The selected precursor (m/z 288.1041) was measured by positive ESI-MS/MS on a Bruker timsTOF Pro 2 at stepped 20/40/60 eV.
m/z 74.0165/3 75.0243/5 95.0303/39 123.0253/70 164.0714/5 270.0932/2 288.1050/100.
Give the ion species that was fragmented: [M+H]+
Possible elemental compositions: C9H20ClFN3O2P (+0.9 ppm), C16H14FNO3 (+3.7 ppm), C14H11F2N5 (-5.0 ppm), C19H13NO2 (+7.6 ppm); 34 CHNOPSFCl formulas within 10 ppm
Provide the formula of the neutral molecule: C16H14FNO3
Unsaturation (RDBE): 10
Identify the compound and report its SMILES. O=C(Nc1ccc2c(c1)OCCCO2)c1ccc(F)cc1
